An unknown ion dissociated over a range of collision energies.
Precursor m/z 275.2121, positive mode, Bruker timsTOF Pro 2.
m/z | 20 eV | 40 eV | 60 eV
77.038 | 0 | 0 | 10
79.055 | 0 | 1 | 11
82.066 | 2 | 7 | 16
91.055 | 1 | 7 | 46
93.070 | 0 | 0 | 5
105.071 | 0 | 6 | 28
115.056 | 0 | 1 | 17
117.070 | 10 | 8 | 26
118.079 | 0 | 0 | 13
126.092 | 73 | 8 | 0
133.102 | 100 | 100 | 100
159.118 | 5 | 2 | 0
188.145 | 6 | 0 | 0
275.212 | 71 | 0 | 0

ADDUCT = [M+H]+
FRAGMENTS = 133.102 C10H13+; 126.092 C7H12NO+; 118.079 C9H10+; 117.070 C9H9+; 115.056 C9H7+; 105.071 C8H9+; 91.055 C7H7+; 82.066 C5H8N+
FORMULA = C17H26N2O
SMILES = Cc1cc(C)c(CNC(=O)CC2CCNCC2)c(C)c1
